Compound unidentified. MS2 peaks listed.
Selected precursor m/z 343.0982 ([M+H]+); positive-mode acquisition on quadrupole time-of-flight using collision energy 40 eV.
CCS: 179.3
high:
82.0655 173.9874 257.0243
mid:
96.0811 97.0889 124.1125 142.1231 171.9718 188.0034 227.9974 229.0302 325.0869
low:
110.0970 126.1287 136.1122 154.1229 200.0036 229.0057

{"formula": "C16H20Cl2N2O2", "smiles": "C1CN(C2CCN(c3ccc(Cl)cc3Cl)C2=O)CC(C)C1O", "name": "1-(2,4-dichlorophenyl)-3-(4-hydroxy-3-methylpiperidin-1-yl)pyrrolidin-2-one"}
